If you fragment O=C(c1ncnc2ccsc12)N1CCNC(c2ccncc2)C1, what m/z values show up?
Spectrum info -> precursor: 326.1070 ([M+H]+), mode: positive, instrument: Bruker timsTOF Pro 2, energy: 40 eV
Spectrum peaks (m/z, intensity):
80.0505	21	C5H6N+
84.0690	5	C4H8N2+
93.0577	3	C6H7N+
94.0658	5	C6H8N+
106.0656	12	C7H8N+
120.0814	11	C8H10N+
121.0771	11	C7H9N2+
132.0687	5	C8H8N2+
133.0761	3	C8H9N2+
135.0018	100	C6H3N2S+
137.0175	8	C6H5N2S+
147.0922	21	C9H11N2+
162.0128	45	C7H4N3S+
162.9967	7	C7H3N2OS+
178.0437	7	C8H8N3S+
188.0284	7	C9H6N3S+
190.0985	6	C10H12N3O+
206.0390	70	C9H8N3OS+
Collision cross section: 177.7
